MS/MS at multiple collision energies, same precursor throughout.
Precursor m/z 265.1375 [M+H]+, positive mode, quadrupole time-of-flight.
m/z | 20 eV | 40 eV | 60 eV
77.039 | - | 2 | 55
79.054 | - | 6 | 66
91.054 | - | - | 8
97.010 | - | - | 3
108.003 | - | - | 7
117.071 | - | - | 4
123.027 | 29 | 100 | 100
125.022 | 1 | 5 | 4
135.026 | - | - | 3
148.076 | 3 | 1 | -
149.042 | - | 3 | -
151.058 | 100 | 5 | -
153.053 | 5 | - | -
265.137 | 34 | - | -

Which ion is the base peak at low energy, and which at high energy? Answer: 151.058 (C9H11S+) and 123.027 (C7H7S+), respectively.
Q: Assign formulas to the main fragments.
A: 151.058 C9H11S+; 123.027 C7H7S+; 79.054 C6H7+; 77.039 C6H5+
Q: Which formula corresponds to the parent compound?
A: C14H20N2OS
Q: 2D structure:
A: N(CC1CC1)C(=O)NCCSc1ccc(C)cc1
Q: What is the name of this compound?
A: 3-(cyclopropylmethyl)-1-{2-[(4-methylphenyl)sulfanyl]ethyl}urea
